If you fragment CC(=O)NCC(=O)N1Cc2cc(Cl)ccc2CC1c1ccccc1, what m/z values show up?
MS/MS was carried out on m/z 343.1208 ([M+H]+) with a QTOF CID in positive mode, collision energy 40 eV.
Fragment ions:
115.0546 / 14 <C9H7+> | 149.0161 / 34 <C9H6Cl+> | 191.0864 / 15 <C15H11+> | 192.0941 / 100 <C15H12+> | 212.0399 / 6 <C14H9Cl+> | 227.0631 / 70 <C15H12Cl+> | 244.0892 / 2 <C15H15ClN+>
CCS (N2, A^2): 178.5
